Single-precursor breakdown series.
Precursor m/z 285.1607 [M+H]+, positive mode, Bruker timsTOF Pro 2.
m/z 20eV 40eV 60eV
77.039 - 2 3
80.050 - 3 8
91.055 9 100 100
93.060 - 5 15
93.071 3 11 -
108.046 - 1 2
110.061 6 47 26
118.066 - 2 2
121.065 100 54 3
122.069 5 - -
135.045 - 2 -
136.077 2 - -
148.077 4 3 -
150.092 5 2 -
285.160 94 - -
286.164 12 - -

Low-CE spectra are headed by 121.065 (C8H9O+); high-CE spectra are headed by 91.055 (C7H7+).
Give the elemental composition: C17H20N2O2. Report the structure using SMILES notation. COc1ccccc1CNC1CCOC1c1cccnc1.
